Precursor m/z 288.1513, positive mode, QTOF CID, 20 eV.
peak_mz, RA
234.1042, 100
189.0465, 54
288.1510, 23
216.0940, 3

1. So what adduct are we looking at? [M+H]+
2. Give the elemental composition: C16H18FN3O
3. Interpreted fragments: 234.1042 C12H13FN3O+, 189.0465 C10H6FN2O+
4. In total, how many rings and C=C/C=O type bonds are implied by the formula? 9
5. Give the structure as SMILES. CCN(C(=O)c1ccn(-c2cccc(F)c2)n1)C1CCC1
